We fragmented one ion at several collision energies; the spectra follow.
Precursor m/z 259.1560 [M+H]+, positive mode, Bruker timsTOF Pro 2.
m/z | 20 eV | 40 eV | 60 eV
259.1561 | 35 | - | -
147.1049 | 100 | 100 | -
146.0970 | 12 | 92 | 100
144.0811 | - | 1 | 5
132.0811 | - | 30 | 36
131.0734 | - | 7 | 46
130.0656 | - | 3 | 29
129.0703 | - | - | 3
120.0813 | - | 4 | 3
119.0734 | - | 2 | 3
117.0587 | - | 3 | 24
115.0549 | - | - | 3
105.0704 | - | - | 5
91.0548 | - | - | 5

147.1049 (C10H13N+) dominates at low energy and 146.0970 (C10H12N+) at high energy.
FRAGMENTS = 147.1049 C10H13N+, 146.0970 C10H12N+, 132.0811 C9H10N+, 131.0734 C9H9N+, 130.0656 C9H8N+, 117.0587 C8H7N+
FORMULA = C14H18N4O
SMILES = Cc1ccc2c(c1)CCCN2Cc1nn(C)c(=O)[nH]1
